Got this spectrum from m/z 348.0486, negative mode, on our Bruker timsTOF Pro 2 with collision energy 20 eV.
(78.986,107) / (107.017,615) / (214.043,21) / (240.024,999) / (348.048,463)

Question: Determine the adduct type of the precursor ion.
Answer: [M-H]-
Question: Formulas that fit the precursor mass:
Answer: C15H15N3O3S2 (+1.1 ppm), C16H8FN7S (+3.7 ppm), C20H12FNO2S (-4.0 ppm), C10H19Cl2FN3O3P (+9.6 ppm); 106 CHNOPSFCl formulas within 10 ppm
Question: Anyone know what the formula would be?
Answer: C15H15N3O3S2
Question: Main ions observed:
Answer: 240.024 C12H6N3OS-; 107.017 C3H7O2S-; 78.986 CH3O2S-
Question: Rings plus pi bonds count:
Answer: 10
Question: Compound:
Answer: N-(4-{imidazo[2,1-b][1,3]thiazol-6-yl}phenyl)-2-methanesulfonylpropanamide
Question: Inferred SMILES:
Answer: CC(C(=O)Nc1ccc(-c2cn3ccsc3n2)cc1)S(C)(=O)=O
